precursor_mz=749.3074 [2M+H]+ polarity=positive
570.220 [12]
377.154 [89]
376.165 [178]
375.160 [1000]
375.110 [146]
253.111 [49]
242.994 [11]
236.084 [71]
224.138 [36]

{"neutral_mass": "374.1510", "formula": "C19H23ClN4O2", "fragments": "253.111 C13H18ClN2O+, 236.084 C13H15ClNO+", "groups": "amide, benzene ring, pyrrolidine, pyrazole, aryl chloride", "smiles": "CCc1cc(C(=O)N2CC(NC(=O)c3c(C)cccc3Cl)CC2C)[nH]n1", "name": "2-chloro-N-[1-(3-ethyl-1H-pyrazole-5-carbonyl)-5-methylpyrrolidin-3-yl]-6-methylbenzamide", "instrument": "Bruker timsTOF Pro 2", "collision_energy": "40 eV", "ccs": "263.0"}
